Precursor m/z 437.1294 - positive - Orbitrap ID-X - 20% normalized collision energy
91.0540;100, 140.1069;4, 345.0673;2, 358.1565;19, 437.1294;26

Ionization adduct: [M+H]+. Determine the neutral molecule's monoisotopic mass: 436.1224. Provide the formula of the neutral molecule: C21H25ClN2O4S. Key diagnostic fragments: 91.0540 = benzyl/tropylium. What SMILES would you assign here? O=C(COc1ccc(S(=O)(=O)NCc2ccccc2)cc1Cl)N1CCCCCC1.
